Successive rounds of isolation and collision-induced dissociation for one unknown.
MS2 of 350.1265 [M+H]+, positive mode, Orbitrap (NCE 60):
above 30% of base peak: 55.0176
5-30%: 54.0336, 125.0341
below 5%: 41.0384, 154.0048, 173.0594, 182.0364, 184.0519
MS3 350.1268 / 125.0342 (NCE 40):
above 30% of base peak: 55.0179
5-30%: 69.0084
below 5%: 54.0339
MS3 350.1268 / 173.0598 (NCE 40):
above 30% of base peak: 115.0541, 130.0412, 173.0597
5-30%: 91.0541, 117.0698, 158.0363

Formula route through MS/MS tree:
C17H21ClN3O3+, minus C12H16ClNO gives C5H5N2O2+
C17H21ClN3O3+, minus C6H12ClN3O gives C11H9O2+
1. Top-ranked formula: C17H20ClN3O3
2. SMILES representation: c1cc(Cl)c2c(c1)N(C(=O)CCc1nc(C(C)C)no1)CC(C)O2
